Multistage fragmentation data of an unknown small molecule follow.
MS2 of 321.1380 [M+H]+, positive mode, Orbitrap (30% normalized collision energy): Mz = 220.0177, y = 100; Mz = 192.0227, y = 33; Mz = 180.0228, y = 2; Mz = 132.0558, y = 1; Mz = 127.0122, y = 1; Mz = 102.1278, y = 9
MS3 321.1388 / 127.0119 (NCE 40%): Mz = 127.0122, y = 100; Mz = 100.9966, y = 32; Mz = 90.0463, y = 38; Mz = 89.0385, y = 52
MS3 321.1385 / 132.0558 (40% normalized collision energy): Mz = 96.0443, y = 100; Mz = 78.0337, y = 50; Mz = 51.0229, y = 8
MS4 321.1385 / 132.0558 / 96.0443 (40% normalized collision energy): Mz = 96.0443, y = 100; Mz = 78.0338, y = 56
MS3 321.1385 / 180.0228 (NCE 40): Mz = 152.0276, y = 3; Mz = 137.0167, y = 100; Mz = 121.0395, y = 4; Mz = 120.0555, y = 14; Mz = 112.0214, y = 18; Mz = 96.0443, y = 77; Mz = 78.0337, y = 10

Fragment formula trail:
C15H21N4O2S+, minus C8H15NO gives C7H6N3OS+
formula	C15H20N4O2S
smiles	S(CC(=O)N(C(C)C)C(C)C)c1nc(=O)n2ccccc2n1
